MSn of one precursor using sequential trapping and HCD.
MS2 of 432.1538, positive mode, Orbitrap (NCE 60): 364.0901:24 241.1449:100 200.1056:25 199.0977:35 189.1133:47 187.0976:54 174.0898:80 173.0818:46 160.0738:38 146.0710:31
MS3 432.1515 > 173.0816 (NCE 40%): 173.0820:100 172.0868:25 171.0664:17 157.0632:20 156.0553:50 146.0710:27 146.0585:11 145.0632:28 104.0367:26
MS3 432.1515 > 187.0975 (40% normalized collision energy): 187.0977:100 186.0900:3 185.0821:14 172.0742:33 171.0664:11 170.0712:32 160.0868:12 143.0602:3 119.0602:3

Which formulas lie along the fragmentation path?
C20H26N5O2S2+ -(C11H17NO2S2)-> C9H9N4+
C20H26N5O2S2+ -(C10H15NO2S2)-> C10H11N4+
{"adduct": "[M+H]+", "formula": "C20H25N5O2S2", "smiles": "O=S(=O)(c1cccs1)N1CCCC2(C1)Nc1cccnc1N=C2NC1CCCC1", "name": "(Chimeric precursor selection)"}
